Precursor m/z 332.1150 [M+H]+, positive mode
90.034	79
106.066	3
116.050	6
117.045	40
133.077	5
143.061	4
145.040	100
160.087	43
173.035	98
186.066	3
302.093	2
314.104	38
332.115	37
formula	C18H13N5O2
smiles	O=C(Nc1cccc(-c2ccn[nH]2)c1)c1n[nH]c(=O)c2ccccc12
instrument	Bruker timsTOF Pro 2
collision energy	20/40/60 eV combined
ccs	190.2
